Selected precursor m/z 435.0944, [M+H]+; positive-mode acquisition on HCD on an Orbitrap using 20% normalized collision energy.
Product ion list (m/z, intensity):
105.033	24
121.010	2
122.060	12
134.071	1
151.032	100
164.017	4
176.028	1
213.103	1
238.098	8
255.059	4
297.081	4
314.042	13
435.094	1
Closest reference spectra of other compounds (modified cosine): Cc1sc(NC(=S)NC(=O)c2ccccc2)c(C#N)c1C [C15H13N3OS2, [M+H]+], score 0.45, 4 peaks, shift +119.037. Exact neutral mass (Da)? 434.0871. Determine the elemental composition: C22H18N4O2S2. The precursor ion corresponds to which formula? C22H19N4O2S2+. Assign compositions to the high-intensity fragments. 314.042 C15H12N3OS2+, 255.059 C14H11N2OS+, 164.017 C8H6NOS+, 151.032 C7H7N2S+, 122.060 C7H8NO+, 105.033 C7H5O+. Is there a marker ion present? 105.033 = benzoyl. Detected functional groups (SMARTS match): amide; aniline nitrogen; benzene ring. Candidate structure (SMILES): O=C(NC(=S)Nc1ccccc1NC(=S)NC(=O)c1ccccc1)c1ccccc1. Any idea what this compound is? N-[[2-(benzoylcarbamothioylamino)phenyl]carbamothioyl]benzamide.
